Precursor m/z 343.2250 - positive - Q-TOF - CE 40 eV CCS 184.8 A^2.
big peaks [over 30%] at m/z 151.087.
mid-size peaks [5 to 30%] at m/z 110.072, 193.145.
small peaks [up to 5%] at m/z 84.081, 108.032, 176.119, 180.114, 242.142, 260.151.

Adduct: [M+H]+
Formula: C18H26N6O
Smiles: Cc1ccc(NC2CCN(C(=O)c3cc(CC(C)C)n[nH]3)CC2)nn1
